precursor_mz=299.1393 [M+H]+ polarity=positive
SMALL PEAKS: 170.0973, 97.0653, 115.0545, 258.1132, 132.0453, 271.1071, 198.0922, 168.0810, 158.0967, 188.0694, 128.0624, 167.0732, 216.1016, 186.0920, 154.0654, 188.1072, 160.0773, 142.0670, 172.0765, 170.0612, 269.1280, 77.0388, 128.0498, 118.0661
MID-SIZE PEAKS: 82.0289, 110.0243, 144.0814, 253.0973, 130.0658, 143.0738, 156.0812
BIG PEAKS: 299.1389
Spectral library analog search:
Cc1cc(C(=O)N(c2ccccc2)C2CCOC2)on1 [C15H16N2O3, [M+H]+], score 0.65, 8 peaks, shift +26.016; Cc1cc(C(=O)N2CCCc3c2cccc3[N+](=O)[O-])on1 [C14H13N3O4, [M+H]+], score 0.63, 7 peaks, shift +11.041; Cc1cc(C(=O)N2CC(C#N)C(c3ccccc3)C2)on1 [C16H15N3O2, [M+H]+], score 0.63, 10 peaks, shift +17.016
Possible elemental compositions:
C17H18N2O3 (+0.9 ppm), C12H21F3N2OS (-2.2 ppm), C16H23ClO3 (-5.2 ppm); 34 CHNOPSFCl formulas within 10 ppm
Elemental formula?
C17H18N2O3
Proposed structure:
Cc1cc(C(=O)N2CC3(CCOCC3)c3ccccc32)on1
Which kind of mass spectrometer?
Bruker timsTOF Pro 2
CE:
20/40/60 eV combined
Collision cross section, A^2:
169.1
